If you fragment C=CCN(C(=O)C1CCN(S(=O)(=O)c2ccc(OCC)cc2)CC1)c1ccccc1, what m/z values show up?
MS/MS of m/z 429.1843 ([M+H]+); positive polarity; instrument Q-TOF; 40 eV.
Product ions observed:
268.102 [5] C13H18NO3S+; 214.054 [5] C9H12NO3S+; 185.028 [100] C8H9O3S+; 149.072 [7]; 137.060 [9]; 134.097 [3] C9H12N+; 121.066 [14] C8H9O+; 109.029 [3]; 82.066 [4] C5H8N+.
